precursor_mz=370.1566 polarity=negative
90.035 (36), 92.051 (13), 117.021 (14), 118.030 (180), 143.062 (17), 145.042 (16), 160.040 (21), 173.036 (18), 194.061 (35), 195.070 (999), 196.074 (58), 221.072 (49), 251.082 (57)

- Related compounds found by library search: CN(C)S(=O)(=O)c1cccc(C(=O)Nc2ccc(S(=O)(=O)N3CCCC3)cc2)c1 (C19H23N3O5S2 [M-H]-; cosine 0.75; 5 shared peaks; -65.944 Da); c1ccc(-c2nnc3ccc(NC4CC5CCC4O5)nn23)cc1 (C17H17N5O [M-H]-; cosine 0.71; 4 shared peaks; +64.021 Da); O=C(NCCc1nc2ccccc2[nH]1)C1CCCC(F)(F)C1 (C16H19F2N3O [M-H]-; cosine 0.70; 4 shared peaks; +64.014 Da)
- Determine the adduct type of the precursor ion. [M-H]-
- Best-fit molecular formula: C23H21N3O2
- Which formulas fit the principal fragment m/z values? 251.082 C15H11N2O2-; 221.072 C14H9N2O-; 195.070 C13H9NO-; 194.061 C13H8NO-; 118.030 C7H4NO-; 90.035 C6H4N-
- Hydrogen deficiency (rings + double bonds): 15
- Record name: N-{4-[2-(pyridin-3-yl)pyrrolidine-1-carbonyl]phenyl}benzamide
- Canonical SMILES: O=C(Nc1ccc(C(=O)N2CCCC2c2cccnc2)cc1)c1ccccc1
- Instrument: Bruker timsTOF Pro 2
- Collision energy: 60 eV
- CCS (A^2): 201.2
